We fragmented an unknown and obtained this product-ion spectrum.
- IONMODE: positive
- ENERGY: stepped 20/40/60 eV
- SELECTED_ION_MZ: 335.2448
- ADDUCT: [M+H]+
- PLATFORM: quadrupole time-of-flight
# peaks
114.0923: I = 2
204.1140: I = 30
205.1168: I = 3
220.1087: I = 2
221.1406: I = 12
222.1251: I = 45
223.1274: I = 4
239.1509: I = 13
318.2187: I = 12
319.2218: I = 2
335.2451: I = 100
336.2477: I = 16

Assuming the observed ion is [M+H]+, M is 335.2448 - 1.0073 = 334.2375 Da.
Formula: C18H30N4O2, +1.9 ppm, RDBE 6 (one of 13 candidates at 10 ppm).
Formulas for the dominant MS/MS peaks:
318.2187 C18H28N3O2+, loss of ammonia (H3N)
239.1509 C11H19N4O2+, loss of C7H12
222.1251 C11H16N3O2+, loss of C7H15N
221.1406 C11H17N4O+, loss of C7H14O
204.1140 C11H14N3O+, loss of C7H17NO
Hence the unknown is NC(=O)c1cc(C2CCCN(CCOC3CCCCCC3)C2)n[nH]1, corresponding to C18H30N4O2.
